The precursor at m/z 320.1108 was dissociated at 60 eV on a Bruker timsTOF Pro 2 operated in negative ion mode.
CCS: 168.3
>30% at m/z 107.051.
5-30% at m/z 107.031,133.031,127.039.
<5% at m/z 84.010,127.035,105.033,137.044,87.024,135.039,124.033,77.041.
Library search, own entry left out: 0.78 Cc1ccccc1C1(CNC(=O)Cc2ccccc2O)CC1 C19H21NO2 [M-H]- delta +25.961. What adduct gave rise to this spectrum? [M-H]-. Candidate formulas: C9H19ClF3N5O2 (+0.4 ppm), C17H17F2NO3 (+1.3 ppm), C13H16FN7S (+2.8 ppm), C10H14F3N7O2 (+6.1 ppm), C10H20FN7S2 (-7.7 ppm); 48 CHNOPSFCl formulas within 10 ppm. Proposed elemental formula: C17H17F2NO3. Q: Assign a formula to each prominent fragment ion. 127.035 C7H5F2-, 107.051 C7H7O-, 107.031 C7H4F-. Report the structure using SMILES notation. c1(O)cccc(CC(=O)NCC(O)Cc2ccc(F)cc2F)c1.
